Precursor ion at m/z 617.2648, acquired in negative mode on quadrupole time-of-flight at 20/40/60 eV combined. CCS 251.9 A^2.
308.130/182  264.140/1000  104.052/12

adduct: [2M-H]-
formula: C19H19NO3
smiles: c1ccccc1C(NC(=O)C1CCc2ccccc2C1)C(=O)O
